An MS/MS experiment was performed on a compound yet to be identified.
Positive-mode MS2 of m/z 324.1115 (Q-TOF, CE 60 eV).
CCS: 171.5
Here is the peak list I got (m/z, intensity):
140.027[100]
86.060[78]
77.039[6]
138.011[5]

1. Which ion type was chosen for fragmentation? [M+H]+
2. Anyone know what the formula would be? C15H18ClN3O3
3. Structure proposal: O=C(NC1CCN(c2ccccc2Cl)C1=O)C1COCCN1
